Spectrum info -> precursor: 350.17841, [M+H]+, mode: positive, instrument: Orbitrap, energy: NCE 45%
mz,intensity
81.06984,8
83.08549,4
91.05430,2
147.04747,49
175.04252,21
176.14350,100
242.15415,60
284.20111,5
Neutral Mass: 349.1712
Fragments: 284.20111 C19H26NO+, 242.15415 C16H20NO+, 176.14350 C12H18N+, 175.04252 C7H11O3S+, 147.04747 C6H11O2S+, 83.08549 C6H11+, 81.06984 C6H9+
Formula: C19H27NO3S
Rdbe: 7
Groups: amide, benzene ring, piperidine
Smiles: O=C(CC1CCCS(=O)(=O)C1)N1CCC(Cc2ccccc2)CC1
